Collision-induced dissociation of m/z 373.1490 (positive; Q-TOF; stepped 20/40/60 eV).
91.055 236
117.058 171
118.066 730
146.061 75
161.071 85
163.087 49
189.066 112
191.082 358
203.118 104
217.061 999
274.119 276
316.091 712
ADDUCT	[M+H]+
NEUTRAL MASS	372.1409
FORMULA	C16H19F3N4O3
PRECURSOR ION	C16H20F3N4O3+
FRAGMENTS	316.091 C13H13F3N3O3+; 217.061 C11H9N2O3+; 191.082 C10H11N2O2+
SMILES	Cc1ccc(C(=O)NC2CC2)cc1NCC(=O)NC(=O)NCC(F)(F)F
